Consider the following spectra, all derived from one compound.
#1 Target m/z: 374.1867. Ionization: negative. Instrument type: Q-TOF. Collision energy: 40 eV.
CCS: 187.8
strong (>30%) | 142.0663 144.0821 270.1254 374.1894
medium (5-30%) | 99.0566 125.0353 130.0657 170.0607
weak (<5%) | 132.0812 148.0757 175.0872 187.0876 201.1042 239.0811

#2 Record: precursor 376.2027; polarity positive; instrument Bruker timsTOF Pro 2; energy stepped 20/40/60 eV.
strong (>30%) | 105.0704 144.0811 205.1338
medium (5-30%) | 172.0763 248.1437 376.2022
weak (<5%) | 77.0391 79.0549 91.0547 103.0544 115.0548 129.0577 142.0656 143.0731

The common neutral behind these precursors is 375.1940 from 374.1867 as [M-H]-; 375.1954 from 376.2027 as [M+H]+.
FORMULA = C23H25N3O2
FRAGMENTS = from the [M+H]+ precursor, 205.1338 C12H17N2O+, 172.0763 C11H10NO+, 144.0811 C10H10N+, 143.0731 C10H9N+, 105.0704 C8H9+
SMILES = Cc1ccc(CN2CCC(NC(=O)Cc3c[nH]c4c(C)cccc34)C2=O)cc1
